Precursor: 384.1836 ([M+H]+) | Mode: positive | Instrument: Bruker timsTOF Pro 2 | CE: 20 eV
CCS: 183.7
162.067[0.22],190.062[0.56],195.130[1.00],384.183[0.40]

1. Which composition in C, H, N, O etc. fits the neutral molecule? C20H22FN5O2
2. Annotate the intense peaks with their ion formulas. 195.130 C11H16FN2+; 190.062 C9H8N3O2+
3. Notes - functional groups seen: amide; aniline nitrogen; benzene ring; piperazine; pyrazole; pyrimidine; aryl fluoride
4. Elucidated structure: Cc1[nH]c2ccnn2c(=O)c1CC(=O)N1CCN(c2ccccc2F)CC1C
